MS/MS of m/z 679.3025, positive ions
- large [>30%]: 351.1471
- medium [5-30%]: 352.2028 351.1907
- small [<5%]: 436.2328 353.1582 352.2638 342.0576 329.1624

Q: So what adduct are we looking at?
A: [2M+Na]+
Q: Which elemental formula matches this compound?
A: C14H24N4O3S
Q: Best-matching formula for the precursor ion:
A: C28H48N8NaO6S2+
Q: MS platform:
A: Bruker timsTOF Pro 2
Q: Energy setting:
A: 20 eV
Q: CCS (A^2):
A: 247.9
